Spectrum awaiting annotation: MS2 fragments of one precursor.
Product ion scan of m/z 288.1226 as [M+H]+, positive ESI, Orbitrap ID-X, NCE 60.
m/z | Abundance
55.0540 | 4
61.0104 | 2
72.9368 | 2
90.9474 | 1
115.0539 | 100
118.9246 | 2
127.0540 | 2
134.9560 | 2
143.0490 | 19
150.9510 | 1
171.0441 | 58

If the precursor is [M+H]+, then M = 288.1226 - 1.0073 = 287.1153 Da.
Searched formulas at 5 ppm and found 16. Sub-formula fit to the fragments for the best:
C16H17NO4 -1.5 ppm, 95%
C7H19FN5O4P -1.9 ppm, 95%
C9H14FN7O3 +3.9 ppm, 95%
Fragment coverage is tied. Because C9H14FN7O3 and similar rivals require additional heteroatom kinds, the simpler C16H17NO4 is chosen (-1.5 ppm; RDBE 9).
Candidate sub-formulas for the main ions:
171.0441 C11H7O2+, loss of C5H11NO2
143.0490 C10H7O+, loss of C6H11NO3
115.0539 C9H7+, loss of C7H11NO4
55.0540 C4H7+, loss of C12H11NO4
Substructure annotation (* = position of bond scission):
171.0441 *C(=O)c1occc1-c1ccccc1
143.0490 *c1occc1-c1ccccc1
55.0540 *CCCC*
This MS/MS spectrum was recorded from O=C(O)CCCCNC(=O)c1occc1-c1ccccc1, which has the formula C16H17NO4.
